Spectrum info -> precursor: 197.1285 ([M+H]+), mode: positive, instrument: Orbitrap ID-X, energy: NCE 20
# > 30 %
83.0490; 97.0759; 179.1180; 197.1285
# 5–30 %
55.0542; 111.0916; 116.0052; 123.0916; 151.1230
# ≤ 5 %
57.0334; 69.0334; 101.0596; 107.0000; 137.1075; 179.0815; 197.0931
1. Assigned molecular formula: C10H16N2O2
2. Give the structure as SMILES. Cc1cc(C)n(C(C)C(C)C(=O)O)n1
